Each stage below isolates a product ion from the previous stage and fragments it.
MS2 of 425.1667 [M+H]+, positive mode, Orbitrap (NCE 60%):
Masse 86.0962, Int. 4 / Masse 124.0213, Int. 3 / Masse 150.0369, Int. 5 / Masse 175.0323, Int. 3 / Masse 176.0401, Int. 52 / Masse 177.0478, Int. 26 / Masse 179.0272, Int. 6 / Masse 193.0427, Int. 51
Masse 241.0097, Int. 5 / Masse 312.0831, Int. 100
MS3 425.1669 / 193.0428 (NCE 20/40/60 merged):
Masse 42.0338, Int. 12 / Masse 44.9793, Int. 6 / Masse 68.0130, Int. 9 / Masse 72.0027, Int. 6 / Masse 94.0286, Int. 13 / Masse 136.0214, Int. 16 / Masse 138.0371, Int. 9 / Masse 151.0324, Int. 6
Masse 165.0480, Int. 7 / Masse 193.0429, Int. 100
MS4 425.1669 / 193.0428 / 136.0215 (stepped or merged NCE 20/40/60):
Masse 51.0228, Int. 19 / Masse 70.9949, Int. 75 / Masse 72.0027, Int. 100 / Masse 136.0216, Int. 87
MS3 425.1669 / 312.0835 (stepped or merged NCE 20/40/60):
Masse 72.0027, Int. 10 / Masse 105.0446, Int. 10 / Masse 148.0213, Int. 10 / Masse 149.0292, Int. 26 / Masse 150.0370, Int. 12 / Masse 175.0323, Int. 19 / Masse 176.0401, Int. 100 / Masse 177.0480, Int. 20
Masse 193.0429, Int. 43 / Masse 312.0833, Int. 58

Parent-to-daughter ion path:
C19H29N4O3S2+, minus C10H20N2O2S gives C9H9N2OS+, minus C2H3NO gives C7H6NS+
C19H29N4O3S2+, minus C6H11NO gives C13H18N3O2S2+
{"formula": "C19H28N4O3S2", "smiles": "CCCN(C)S(=O)(=O)c1cc(-c2nc(C)cs2)n(CC(=O)N2CCCCC2)c1", "name": "N-METHYL-5-(4-METHYL-1,3-THIAZOL-2-YL)-1-[2-OXO-2-(PIPERIDIN-1-YL)ETHYL]-N-PROPYL-1H-PYRROLE-3-SULFONAMIDE"}
